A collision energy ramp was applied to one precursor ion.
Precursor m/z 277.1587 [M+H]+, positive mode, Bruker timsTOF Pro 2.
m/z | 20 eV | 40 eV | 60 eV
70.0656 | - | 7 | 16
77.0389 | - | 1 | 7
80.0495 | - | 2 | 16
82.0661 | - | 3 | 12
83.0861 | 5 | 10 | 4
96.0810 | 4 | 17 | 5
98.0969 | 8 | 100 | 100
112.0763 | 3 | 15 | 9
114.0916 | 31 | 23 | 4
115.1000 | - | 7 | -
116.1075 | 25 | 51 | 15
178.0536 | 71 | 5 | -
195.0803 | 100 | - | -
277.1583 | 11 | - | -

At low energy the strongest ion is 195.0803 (C6H15N2O3S+), but at high energy 98.0969 (C6H12N+) outgrows it.
1. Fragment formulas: 195.0803 C6H15N2O3S+; 178.0536 C6H12NO3S+; 116.1075 C6H14NO+; 114.0916 C6H12NO+; 112.0763 C6H10NO+; 98.0969 C6H12N+; 96.0810 C6H10N+; 82.0661 C5H8N+
2. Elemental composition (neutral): C12H24N2O3S
3. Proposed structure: CC1CN(S(=O)(=O)NC2CCCCC2)CC(C)O1
4. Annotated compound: N-cyclohexyl-2,6-dimethylmorpholine-4-sulfonamide
